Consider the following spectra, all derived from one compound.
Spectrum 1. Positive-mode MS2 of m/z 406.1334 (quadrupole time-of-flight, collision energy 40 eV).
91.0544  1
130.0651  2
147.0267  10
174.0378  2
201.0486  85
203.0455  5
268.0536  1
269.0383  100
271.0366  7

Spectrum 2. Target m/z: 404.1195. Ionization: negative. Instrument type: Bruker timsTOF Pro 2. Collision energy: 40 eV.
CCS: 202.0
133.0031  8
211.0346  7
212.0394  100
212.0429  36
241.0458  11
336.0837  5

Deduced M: 405.1261 from 406.1334 as [M+H]+; 405.1268 from 404.1195 as [M-H]-.
Formula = C21H19N5O2S
Fragments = from the [M+H]+ precursor, 269.0383 C14H9N2O2S+
Smiles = C#CCCC1(CCNC(=O)c2cnc3sc(Cc4ccccc4)cn3c2=O)N=N1
